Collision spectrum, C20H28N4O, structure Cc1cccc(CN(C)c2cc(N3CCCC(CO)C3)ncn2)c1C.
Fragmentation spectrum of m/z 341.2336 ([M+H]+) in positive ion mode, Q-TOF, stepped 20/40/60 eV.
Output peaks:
(91.055) 110,
(104.062) 24,
(117.071) 34,
(119.086) 620,
(191.130) 35,
(221.140) 66,
(223.156) 59,
(341.235) 1000
Collision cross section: 187.3
